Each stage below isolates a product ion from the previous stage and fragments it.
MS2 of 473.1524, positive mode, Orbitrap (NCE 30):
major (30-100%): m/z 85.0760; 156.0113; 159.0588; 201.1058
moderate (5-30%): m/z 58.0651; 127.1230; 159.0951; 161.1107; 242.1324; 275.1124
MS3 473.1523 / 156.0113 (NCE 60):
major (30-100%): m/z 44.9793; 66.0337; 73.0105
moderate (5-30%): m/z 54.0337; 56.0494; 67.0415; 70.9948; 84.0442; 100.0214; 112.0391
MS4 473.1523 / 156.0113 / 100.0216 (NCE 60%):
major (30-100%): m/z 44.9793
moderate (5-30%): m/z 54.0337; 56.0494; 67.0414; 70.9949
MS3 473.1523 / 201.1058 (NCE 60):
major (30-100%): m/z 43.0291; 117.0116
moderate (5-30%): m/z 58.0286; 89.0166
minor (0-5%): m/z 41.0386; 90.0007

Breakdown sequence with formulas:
C19H29N4O6S2+, minus C13H23N3O4S gives C6H6NO2S+, minus C2O2 gives C4H6NS+
C19H29N4O6S2+, minus C10H12N2O5S gives C9H17N2OS+
adduct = [M+H]+
formula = C19H28N4O6S2
class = Organoheterocyclic compounds > Lactams > Beta lactams
smiles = CC(=O)OCC1=C(C(=O)O)N2C(=O)C(NC(=O)CSC(=NC(C)C)NC(C)C)C2SC1
name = Cefathiamidine
